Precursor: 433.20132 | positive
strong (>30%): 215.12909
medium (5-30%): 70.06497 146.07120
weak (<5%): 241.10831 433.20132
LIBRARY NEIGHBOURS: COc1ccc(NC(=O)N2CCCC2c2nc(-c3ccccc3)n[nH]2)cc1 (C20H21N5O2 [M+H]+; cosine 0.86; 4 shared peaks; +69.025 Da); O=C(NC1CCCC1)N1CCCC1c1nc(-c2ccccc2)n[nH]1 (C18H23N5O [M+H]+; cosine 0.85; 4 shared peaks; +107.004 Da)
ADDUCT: [M+H]+
CANDIDATE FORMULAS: C20H28N6O3S (-0.7 ppm), C12H32N8O5S2 (+0.8 ppm), C17H35ClF2N4S2 (-4.5 ppm); 82 CHNOPSFCl formulas within 5 ppm
FORMULA: C20H28N6O3S
PRECURSOR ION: C20H29N6O3S+
FRAGMENTS: 215.12909 C12H15N4+, 146.07120 C8H8N3+, 70.06497 C4H8N+
RDBE: 10
SMILES: CCS(=O)(=O)N1CCC(NC(=O)N2CCCC2c2nc(-c3ccccc3)n[nH]2)CC1
INSTRUMENT: Orbitrap ID-X
COLLISION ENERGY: NCE 20
